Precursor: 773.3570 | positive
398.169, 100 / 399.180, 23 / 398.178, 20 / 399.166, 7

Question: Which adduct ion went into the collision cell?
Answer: [2M+Na]+
Question: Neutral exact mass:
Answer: 375.1834
Question: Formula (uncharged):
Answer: C24H25NO3
Question: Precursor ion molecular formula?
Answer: C48H50N2NaO6+
Question: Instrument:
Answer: Bruker timsTOF Pro 2
Question: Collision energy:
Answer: 60 eV
Question: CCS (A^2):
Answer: 267.6
